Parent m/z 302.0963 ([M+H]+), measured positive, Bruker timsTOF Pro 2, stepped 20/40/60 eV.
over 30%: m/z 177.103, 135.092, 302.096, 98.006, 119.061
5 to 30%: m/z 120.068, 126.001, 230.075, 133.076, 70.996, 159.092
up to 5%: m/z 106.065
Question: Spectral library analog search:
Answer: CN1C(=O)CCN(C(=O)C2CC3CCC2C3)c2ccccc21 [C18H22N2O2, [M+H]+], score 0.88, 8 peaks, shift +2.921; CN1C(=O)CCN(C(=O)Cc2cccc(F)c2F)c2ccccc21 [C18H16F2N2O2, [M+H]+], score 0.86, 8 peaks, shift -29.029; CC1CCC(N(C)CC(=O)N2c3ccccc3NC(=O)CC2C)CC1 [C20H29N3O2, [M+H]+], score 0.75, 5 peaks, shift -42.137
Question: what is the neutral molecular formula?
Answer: C15H15N3O2S
Question: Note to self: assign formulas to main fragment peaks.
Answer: 230.075 C12H12N3S+; 177.103 C10H13N2O+; 135.092 C8H11N2+; 133.076 C8H9N2+; 126.001 C5H4NOS+; 120.068 C7H8N2+; 119.061 C7H7N2+; 98.006 C4H4NS+
Question: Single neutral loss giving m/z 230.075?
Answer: C3H4O2
Question: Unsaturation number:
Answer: 10
Question: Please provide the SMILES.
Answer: CN1C(=O)CCN(C(=O)Cc2cscn2)c2ccccc21
Question: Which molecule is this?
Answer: 1-methyl-5-[2-(1,3-thiazol-4-yl)acetyl]-2,3,4,5-tetrahydro-1H-1,5-benzodiazepin-2-one
